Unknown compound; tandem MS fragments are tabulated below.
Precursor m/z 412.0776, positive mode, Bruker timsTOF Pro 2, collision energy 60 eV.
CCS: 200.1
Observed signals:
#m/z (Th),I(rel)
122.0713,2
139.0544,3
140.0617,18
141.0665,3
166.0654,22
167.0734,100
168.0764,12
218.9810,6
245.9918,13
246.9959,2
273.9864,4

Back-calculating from [M+H]+, 412.0776 - 1.0073 yields a neutral mass of 411.0703 Da.
The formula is C19H18BrN5O (+2.1 ppm, RDBE 13).
Diagnostic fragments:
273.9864 C13H9BrNO+, loss of C6H10N4
245.9918 C12H9BrN+, loss of C7H10N4O
167.0734 C12H9N+, loss of C7H10BrN4O
166.0654 C12H8N+, loss of C7H11BrN4O
The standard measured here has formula C19H18BrN5O and structure Cc1nc(-c2cccc(Br)c2)ccc1C(=O)NCCNc1ncccn1.
